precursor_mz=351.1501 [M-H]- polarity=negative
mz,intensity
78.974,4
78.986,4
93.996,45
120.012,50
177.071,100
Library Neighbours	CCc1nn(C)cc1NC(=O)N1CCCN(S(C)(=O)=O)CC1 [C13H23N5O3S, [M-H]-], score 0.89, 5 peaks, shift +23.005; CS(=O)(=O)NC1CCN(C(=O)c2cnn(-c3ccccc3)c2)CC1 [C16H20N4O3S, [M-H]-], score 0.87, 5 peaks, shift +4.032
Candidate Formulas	C16H24N4O3S (+1.3 ppm), C12H23F2N6O2P (-4.1 ppm), C15H27Cl2FN4 (-6.5 ppm); 58 CHNOPSFCl formulas within 10 ppm
Formula	C16H24N4O3S
Precursor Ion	C16H23N4O3S-
Fragments	177.071 C6H13N2O2S-; 120.012 C3H6NO2S-; 93.996 CH4NO2S-; 78.986 CH3O2S-; 78.974 HNO2S-
Smiles	CC1CN(C(=O)NC(c2cccnc2)C2CC2)CCN1S(C)(=O)=O
Instrument	Bruker timsTOF Pro 2
Collision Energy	40 eV
Ccs	192.6
